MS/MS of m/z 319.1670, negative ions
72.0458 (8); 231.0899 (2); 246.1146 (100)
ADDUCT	[M-H]-
CANDIDATE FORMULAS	C17H24N2O4 (+2.1 ppm), C15H26F2N2OS (+2.8 ppm), C17H24F4O (-6.4 ppm), C12H22F2N6O2 (-9.2 ppm); 27 CHNOPSFCl formulas within 10 ppm
FORMULA	C17H24N2O4
PRECURSOR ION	C17H23N2O4-
FRAGMENTS	246.1146 C14H16NO3-; 72.0458 C3H6NO-
RDBE	7
SMILES	CNC(=O)CC1(O)CCCN(C(=O)c2ccc(C)c(OC)c2)C1
INSTRUMENT	Bruker timsTOF Pro 2
COLLISION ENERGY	20 eV
CCS	176.0
